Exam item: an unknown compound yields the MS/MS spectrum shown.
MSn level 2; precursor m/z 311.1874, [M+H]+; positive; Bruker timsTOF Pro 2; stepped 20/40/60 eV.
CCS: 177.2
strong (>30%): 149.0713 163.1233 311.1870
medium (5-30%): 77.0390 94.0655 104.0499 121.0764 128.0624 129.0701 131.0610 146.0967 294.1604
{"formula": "C18H22N4O", "name": "(3S,4R)-4-phenyl-1-[4-(propan-2-yl)pyrimidine-5-carbonyl]pyrrolidin-3-amine", "smiles": "CC(C)c1ncncc1C(=O)N1CC(N)C(c2ccccc2)C1"}
